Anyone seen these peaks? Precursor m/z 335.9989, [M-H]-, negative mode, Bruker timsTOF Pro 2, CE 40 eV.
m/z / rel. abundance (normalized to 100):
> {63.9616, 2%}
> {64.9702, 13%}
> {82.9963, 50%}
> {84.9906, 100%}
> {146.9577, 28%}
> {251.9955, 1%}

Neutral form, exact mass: 337.0054
Precursor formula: C12H9F3NO3S2-
Top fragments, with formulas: 146.9577 C4H3O2S2-; 84.9906 CF3O-; 82.9963 C4H3S-; 64.9702 HO2S-
Interpret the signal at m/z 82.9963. C4H3S-
Identify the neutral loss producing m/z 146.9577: C8H6F3NO
Elemental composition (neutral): C12H10F3NO3S2
DBE: 7
Detected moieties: sulfonamide, benzene ring, thiophene, trifluoromethyl
SMILES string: O=S(=O)(NCc1ccccc1OC(F)(F)F)c1ccsc1
What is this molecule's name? N-{[2-(trifluoromethoxy)phenyl]methyl}thiophene-3-sulfonamide
